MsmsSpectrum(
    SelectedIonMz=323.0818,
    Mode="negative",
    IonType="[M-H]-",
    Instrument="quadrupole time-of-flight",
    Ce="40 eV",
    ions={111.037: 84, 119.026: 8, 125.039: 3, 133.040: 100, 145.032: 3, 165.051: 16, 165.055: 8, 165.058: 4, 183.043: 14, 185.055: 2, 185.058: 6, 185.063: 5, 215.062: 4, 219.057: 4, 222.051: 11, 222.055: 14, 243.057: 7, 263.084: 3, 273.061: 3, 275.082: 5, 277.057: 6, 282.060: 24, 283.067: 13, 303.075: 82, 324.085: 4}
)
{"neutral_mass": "324.0886", "candidate_formulas": "C16H12F4N2O (+1.5 ppm), C14H17N2O5P (+4.8 ppm), C11H19ClFN4O2P (-8.5 ppm); 72 CHNOPSFCl formulas within 10 ppm", "formula": "C16H12F4N2O", "precursor_ion": "C16H11F4N2O-", "smiles": "O=C(Nc1ccncc1F)C1(c2ccc(C(F)(F)F)cc2)CC1", "name": "N-(3-fluoropyridin-4-yl)-1-[4-(trifluoromethyl)phenyl]cyclopropane-1-carboxamide"}
